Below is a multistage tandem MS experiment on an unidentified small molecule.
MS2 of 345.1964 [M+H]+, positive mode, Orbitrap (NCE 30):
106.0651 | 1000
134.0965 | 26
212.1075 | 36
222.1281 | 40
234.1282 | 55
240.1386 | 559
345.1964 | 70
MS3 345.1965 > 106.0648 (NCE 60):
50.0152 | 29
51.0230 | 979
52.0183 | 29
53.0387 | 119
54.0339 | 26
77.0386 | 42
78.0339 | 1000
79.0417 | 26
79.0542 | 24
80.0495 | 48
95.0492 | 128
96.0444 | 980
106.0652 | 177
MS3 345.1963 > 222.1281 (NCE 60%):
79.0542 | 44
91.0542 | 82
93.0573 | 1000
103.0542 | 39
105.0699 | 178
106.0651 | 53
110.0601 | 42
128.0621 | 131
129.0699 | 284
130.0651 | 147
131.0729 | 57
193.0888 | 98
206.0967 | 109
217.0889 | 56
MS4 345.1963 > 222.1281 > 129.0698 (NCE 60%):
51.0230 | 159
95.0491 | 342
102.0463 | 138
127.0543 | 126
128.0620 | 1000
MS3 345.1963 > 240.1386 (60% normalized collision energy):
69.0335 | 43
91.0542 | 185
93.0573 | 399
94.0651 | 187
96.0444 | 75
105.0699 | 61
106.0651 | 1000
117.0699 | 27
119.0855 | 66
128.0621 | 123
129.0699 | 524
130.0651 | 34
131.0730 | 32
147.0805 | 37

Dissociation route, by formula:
C23H25N2O+ -(C16H17NO)-> C7H8N+
C23H25N2O+ -(C7H9NO)-> C16H16N+ -(C6H7N)-> C10H9+
C23H25N2O+ -(C7H7N)-> C16H18NO+
Molecular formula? C23H24N2O
Structure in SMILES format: c1cccnc1CCC(C)(CCc1ccccn1)C(=O)c1ccccc1
